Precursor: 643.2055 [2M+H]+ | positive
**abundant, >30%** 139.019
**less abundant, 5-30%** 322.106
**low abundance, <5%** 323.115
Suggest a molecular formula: C14H15F4NO3
How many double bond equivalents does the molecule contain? 6
What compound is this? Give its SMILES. COC1(C(F)(F)F)CCCN(C(=O)c2cccc(O)c2F)C1
Instrument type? Bruker timsTOF Pro 2
Energy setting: 60 eV
Collision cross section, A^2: 220.8
